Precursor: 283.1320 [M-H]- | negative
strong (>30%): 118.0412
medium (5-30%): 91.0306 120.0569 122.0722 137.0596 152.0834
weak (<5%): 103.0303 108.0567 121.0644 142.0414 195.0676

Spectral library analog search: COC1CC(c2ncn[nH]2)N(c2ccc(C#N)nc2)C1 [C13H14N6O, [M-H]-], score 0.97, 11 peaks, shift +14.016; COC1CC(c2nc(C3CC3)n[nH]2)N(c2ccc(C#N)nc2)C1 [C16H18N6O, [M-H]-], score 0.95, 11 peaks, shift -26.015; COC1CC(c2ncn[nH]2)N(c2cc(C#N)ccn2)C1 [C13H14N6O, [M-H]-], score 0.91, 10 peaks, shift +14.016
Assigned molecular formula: C14H16N6O
Which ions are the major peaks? 122.0722 C6H8N3-; 120.0569 C6H6N3-; 118.0412 C6H4N3-
Detected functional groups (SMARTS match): methoxy, nitrile, pyridine, pyrrolidine
What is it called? 5-[(2S,4R)-4-methoxy-2-(3-methyl-1H-1,2,4-triazol-5-yl)pyrrolidin-1-yl]pyridine-2-carbonitrile
In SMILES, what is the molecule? COC1CC(c2nc(C)n[nH]2)N(c2ccc(C#N)nc2)C1
Instrument: Bruker timsTOF Pro 2
Collision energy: 40 eV
Collision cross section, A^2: 169.1
